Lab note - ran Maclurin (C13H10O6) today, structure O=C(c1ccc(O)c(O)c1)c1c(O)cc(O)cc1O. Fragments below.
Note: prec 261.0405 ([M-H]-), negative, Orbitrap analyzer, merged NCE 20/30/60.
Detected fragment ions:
large (>30%): 261.039,151.003,109.029
medium (5-30%): 107.013,83.013,65.003,63.023
small (<5%): 169.013,108.021
